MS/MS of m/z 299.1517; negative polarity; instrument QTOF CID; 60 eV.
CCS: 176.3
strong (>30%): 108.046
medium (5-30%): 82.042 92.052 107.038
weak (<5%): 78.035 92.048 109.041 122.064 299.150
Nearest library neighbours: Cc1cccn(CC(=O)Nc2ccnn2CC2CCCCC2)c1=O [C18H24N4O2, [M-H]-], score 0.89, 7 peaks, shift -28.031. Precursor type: [M-H]-. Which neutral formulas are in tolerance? C16H20N4O2 (+1.2 ppm), C14H25N2O3P (-4.3 ppm), C14H19F3N4 (+9.3 ppm); 25 CHNOPSFCl formulas within 10 ppm. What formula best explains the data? C16H20N4O2. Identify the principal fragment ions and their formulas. 108.046 C6H6NO-, 92.052 C6H6N-, 82.042 C3H4N3-. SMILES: Cc1cccn(CC(=O)Nc2ccnn2C2CCCC2)c1=O.
